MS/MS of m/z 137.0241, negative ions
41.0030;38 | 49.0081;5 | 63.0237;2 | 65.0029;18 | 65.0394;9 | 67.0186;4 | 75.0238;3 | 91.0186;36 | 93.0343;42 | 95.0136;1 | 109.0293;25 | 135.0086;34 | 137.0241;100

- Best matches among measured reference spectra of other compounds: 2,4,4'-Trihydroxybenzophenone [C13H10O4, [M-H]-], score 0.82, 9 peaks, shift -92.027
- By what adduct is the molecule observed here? [M-H]-
- Give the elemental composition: C7H6O3
- Index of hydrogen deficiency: 5
- Class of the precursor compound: Organooxygen compounds / Carbonyl compounds
- Candidate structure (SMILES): O=Cc1ccc(O)cc1O
- Identity: 2,4-DIHYDROXYBENZALDEHYDE
- Known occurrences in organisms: Morus macroura, Morus alba, Cassia grandis, among others
- Which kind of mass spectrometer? Orbitrap ID-X, MSn scans merged into one pseudo-MS2
- CE: merged NCE 20/30/40/60
